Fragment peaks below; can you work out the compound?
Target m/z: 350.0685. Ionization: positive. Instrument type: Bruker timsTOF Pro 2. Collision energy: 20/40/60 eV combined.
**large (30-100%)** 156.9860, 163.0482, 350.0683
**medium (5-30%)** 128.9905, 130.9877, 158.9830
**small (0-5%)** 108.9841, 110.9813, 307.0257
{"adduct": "[M+H]+", "formula": "C14H12ClF4N3O", "smiles": "C(F)(F)(F)Cn1ccnc1CN(C)C(=O)c1ccc(F)cc1Cl"}
